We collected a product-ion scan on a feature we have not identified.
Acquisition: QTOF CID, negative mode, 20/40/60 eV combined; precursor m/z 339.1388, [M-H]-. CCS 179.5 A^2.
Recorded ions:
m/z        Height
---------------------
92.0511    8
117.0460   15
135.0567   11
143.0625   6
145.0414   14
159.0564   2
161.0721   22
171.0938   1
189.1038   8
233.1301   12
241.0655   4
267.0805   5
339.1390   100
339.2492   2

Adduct [M-H]- -> M = 339.1388 + 1.0073 = 340.1461 Da
Accurate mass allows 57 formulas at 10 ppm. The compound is C16H24N2O4S (+1.2 ppm, 6 rings plus double bonds).
Given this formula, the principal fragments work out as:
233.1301 C13H17N2O2-, loss of C3H6O2S
189.1038 C11H13N2O-, loss of C5H10O3S
161.0721 C9H9N2O-, loss of C7H14O3S
145.0414 C8H5N2O-, loss of C8H18O3S
135.0567 C7H7N2O-, loss of C9H16O3S
117.0460 C7H5N2-, loss of C9H18O4S
92.0511 C6H6N-, loss of C10H17NO4S
Give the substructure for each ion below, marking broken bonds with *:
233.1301 *Nc1ccccc1C(=O)NC1CC(O)C1(C)C
135.0567 *NC(=O)c1ccccc1N*
92.0511 *Nc1ccccc1*
Structure: CCCS(=O)(=O)Nc1ccccc1C(=O)NC1CC(O)C1(C)C (C16H24N2O4S).
